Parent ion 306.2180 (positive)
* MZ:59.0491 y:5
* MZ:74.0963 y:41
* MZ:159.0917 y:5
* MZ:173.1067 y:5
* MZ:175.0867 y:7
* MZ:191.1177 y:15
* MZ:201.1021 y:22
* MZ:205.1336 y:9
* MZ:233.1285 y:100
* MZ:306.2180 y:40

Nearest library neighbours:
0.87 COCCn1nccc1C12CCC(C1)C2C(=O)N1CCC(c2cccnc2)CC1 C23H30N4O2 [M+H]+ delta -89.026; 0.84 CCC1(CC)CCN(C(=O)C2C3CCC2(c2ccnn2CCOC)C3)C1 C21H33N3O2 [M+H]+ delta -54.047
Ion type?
[M+H]+
Monoisotopic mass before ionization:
305.2103
Write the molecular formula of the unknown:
C17H27N3O2
Best-matching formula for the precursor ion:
C17H28N3O2+
What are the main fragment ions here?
233.1285 C13H17N2O2+; 205.1336 C12H17N2O+; 201.1021 C12H13N2O+; 191.1177 C11H15N2O+; 175.0867 C10H11N2O+; 159.0917 C10H11N2+; 74.0963 C4H12N+; 59.0491 C3H7O+
Any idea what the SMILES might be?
CCN(CC)C(=O)C1C2CCC1(c1ccnn1CCOC)C2
Instrument:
Orbitrap ID-X
Energy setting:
30% (normalized)
